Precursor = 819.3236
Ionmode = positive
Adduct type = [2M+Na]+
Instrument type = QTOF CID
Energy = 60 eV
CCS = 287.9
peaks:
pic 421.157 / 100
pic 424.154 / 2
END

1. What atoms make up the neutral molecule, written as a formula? C22H26N2O3S
2. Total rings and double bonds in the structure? 11
